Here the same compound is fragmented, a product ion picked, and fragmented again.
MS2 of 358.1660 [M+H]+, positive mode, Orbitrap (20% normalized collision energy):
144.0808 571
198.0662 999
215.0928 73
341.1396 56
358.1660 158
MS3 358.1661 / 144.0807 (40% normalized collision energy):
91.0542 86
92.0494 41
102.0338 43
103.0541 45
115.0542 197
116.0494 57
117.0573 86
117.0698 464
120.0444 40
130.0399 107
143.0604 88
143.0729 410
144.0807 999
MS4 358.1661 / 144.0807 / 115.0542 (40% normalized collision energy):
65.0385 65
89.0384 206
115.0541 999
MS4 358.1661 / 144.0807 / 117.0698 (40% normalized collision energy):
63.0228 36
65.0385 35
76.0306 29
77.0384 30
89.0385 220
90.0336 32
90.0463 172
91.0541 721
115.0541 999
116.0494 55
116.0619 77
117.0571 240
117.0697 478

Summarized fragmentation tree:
C21H20N5O+, minus C11H10N4O gives C10H10N+, minus CH3N gives C9H7+
C21H20N5O+, minus C11H10N4O gives C10H10N+, minus CHN gives C9H9+
{"formula": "C21H19N5O", "class": "Benzenoids > Benzene and substituted derivatives > Benzoic acids and derivatives", "smiles": "O=C(NCCc1c[nH]c2ccccc12)c1cccc(Nc2ncccn2)c1"}
